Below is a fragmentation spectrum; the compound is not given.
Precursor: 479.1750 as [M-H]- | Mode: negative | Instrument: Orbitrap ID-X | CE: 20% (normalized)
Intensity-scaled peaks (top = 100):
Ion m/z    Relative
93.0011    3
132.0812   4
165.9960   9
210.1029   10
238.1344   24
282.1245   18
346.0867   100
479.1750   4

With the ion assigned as [M-H]-, the free molecule has mass 479.1750 + 1.0073 = 480.1823.
Mass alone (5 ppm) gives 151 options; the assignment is C25H28N4O4S, error -1.8 ppm, RDBE 14.
Key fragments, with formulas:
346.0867 C16H16N3O4S-, loss of C9H11N
238.1344 C15H16N3-, loss of C10H11NO4S
165.9960 C7H4NO2S-, loss of C18H23N3O2
132.0812 C9H10N-, loss of C16H17N3O4S
Fragment-to-structure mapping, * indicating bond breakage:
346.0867 *C(=O)C(C)NC(=O)C1CCN(S(=O)(=O)c2ccc(C#N)cc2)CC1
165.9960 *S(=O)(=O)c1ccc(C#N)cc1
132.0812 *N1CCCc2ccccc21
Answer: 1-(4-CYANOBENZENESULFONYL)-N-[1-OXO-1-(1,2,3,4-TETRAHYDROQUINOLIN-1-YL)PROPAN-2-YL]PIPERIDINE-4-CARBOXAMIDE; C25H28N4O4S; CC(NC(=O)C1CCN(S(=O)(=O)c2ccc(C#N)cc2)CC1)C(=O)N1CCCc2ccccc21
Note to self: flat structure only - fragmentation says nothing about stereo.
